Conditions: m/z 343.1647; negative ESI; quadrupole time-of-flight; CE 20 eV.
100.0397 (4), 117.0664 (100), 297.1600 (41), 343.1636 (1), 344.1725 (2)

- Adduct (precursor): [M+HCOO]-
- Monoisotopic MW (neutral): 298.1681
- Best-fit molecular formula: C18H22N2O2
- Formula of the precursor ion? C19H23N2O4-
- Neutral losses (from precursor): CH2O2 (formic acid from the adduct) to 297.1600
- Double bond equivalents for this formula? 9
- Elucidated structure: C(=O)(NCC(C)O)NC(Cc1ccccc1)c1ccccc1
